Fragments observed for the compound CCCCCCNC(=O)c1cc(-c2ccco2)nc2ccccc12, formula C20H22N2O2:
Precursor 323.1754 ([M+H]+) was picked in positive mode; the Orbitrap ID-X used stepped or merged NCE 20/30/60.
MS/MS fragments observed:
167.0730 101
168.0809 240
184.0757 25
195.0680 93
196.0757 135
211.0867 30
212.0707 62
239.0817 66
265.0972 34
266.1049 35
281.1286 214
295.1809 23
323.1751 999
